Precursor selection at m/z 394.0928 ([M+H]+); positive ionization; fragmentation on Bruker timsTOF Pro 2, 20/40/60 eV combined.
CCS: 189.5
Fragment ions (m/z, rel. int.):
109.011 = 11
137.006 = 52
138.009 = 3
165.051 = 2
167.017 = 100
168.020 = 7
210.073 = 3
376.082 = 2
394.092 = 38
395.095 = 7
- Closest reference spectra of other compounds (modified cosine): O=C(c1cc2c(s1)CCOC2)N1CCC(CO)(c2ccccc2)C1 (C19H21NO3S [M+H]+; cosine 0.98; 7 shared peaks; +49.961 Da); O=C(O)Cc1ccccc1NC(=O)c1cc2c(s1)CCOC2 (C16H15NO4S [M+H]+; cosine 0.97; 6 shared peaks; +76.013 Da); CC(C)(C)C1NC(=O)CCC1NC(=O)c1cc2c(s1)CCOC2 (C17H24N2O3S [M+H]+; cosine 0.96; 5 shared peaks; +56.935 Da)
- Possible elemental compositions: C14H21ClFN5OS2 (-1.2 ppm), C19H17F2NO4S (+2.3 ppm), C16H25Cl2N3S2 (-3.0 ppm), C15H19ClF2N3O3P (+8.8 ppm); 167 CHNOPSFCl formulas within 10 ppm
- What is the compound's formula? C19H17F2NO4S
- Inferred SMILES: O=C(O)C1CN(C(=O)c2cc3c(s2)CCOC3)CC1c1ccc(F)cc1F
